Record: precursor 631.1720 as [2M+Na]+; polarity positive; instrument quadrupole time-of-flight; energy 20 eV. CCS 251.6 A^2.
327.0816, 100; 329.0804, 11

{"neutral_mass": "304.0915", "formula": "C12H20N2O3S2", "precursor_ion": "C24H40N4NaO6S4+"}
